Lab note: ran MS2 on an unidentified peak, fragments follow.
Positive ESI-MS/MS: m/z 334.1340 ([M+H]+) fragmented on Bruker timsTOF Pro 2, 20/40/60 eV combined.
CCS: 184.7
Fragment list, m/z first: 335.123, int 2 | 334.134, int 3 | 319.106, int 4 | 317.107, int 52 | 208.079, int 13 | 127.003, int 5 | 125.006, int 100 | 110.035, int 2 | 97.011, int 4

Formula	C15H19N5O2S
Groups	amide, piperidine, thiophene, imidazole
Smiles	Cc1csc(C(=O)N2CCC(n3cnc(C(N)=O)c3N)CC2)c1
